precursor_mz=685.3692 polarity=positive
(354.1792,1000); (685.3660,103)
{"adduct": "[2M+Na]+", "formula": "C18H25N3O3", "fragments": "354.1792 C18H25N3NaO3+", "instrument": "Bruker timsTOF Pro 2", "collision_energy": "20 eV", "ccs": "264.6"}
